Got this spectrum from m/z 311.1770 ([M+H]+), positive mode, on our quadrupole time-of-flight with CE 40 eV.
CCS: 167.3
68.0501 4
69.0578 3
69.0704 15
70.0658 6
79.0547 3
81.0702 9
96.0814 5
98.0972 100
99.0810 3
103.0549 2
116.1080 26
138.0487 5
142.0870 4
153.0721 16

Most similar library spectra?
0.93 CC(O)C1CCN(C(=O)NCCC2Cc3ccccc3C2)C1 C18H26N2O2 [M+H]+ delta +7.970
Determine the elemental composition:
C16H23FN2O3
Assigned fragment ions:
153.0721 C9H10FO+; 138.0487 C8H7FO+; 116.1080 C6H14NO+; 98.0972 C6H12N+; 96.0814 C6H10N+; 81.0702 C6H9+; 70.0658 C4H8N+; 69.0704 C5H9+
Diagnostic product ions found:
70.0658 = pyrrolinium (proline/pyrrolidine immonium)
Structural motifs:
alcohol; methoxy; urea; benzene ring; pyrrolidine; aryl fluoride
Molecule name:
N-[2-(4-fluoro-3-methoxyphenyl)ethyl]-3-(1-hydroxyethyl)pyrrolidine-1-carboxamide
Structure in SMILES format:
COc1cc(CCNC(=O)N2CCC(C(C)O)C2)ccc1F
